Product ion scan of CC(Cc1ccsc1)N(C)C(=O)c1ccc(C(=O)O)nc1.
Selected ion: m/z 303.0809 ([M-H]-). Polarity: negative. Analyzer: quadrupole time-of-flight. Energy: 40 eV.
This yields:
high (>30%): 78.036 [C5H4N-] / 123.027 [C7H7S-] / 180.050 [C9H10NOS-] / 200.017 | mid (5-30%): 122.991 / 135.056 [C7H7N2O-] / 174.039 / 202.034
Ion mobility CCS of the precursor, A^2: 178.4
